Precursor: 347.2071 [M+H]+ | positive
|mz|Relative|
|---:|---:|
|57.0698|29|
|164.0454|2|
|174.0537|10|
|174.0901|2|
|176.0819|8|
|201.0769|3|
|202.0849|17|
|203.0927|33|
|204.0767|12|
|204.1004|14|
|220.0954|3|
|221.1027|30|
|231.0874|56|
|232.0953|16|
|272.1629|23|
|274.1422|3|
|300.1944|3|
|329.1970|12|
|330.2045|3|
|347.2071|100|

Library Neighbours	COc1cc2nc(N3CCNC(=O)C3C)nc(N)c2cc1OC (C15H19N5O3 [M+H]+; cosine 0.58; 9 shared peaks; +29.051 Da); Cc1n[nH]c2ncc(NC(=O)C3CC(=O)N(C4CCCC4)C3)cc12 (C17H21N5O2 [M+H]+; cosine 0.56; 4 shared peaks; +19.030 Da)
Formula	C18H26N4O3
Fragments	231.0874 C11H11N4O2+, 221.1027 C10H13N4O2+, 203.0927 C10H11N4O+, 202.0849 C10H10N4O+, 57.0698 C4H9+
Diagnostic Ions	57.0698 = butyl cation
Rdbe	8
Smiles	CCCCC(CC)C(=O)Nc1ccc(N2CCOCC2)c2nonc12
Name	2-ethyl-N-[7-(4-morpholinyl)-2,1,3-benzoxadiazol-4-yl]hexanamide
Instrument	Orbitrap ID-X
Collision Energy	20% (normalized)
